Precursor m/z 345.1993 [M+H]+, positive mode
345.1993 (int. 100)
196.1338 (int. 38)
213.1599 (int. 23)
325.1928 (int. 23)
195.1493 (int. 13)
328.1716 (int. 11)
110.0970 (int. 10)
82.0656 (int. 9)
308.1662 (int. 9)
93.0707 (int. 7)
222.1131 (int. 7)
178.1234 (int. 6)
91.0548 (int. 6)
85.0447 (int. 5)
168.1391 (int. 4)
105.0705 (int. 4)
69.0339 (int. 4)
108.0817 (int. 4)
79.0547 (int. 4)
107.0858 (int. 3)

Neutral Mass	344.1911
Formula	C17H26F2N2O3
Smiles	NC(=O)C1CCOC1CC1CCN(C(=O)CC2CC(F)(F)C2)CC1
Instrument	Bruker timsTOF Pro 2
Collision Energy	stepped 20/40/60 eV
Ccs	176.6
